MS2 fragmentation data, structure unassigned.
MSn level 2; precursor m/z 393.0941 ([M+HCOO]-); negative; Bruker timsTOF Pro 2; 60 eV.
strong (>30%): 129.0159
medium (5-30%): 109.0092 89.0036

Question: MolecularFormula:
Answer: C14H18F2N2O4S
Question: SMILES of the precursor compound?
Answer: CS(=O)(=O)C1CCN(C(=O)NCCOc2ccc(F)cc2F)C1
